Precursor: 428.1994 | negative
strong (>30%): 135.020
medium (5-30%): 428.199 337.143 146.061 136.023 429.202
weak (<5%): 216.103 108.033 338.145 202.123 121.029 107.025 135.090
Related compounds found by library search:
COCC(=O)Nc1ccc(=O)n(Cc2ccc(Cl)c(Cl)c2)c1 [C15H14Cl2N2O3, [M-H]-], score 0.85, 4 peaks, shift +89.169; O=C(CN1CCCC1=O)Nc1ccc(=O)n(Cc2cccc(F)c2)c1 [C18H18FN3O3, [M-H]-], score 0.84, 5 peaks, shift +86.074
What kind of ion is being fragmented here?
[M-H]-
Candidate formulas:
C24H32NO4P (-0.5 ppm), C26H27N3O3 (+3.3 ppm), C23H31ClF3NO (+4.8 ppm); 112 CHNOPSFCl formulas within 10 ppm
Determine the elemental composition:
C26H27N3O3
Assign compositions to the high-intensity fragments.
337.143 C19H19N3O3-, 216.103 C13H14NO2-, 146.061 C9H8NO-, 135.020 C6H3N2O2-, 108.033 C5H4N2O-
Structure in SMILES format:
CC1(C(=O)Nc2ccc(=O)n(Cc3ccccc3)c2)CCCN(C(=O)c2ccccc2)C1
Which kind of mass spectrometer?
Bruker timsTOF Pro 2
Which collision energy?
40 eV
CCS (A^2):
209.8
